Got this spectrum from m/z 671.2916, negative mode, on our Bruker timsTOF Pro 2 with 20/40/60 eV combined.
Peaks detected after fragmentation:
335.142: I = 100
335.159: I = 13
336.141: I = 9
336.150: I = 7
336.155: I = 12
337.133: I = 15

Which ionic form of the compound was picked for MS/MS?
[2M-H]-
Calculate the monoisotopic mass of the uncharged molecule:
336.1508
Which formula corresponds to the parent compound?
C17H24N2O3S
What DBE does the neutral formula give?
7
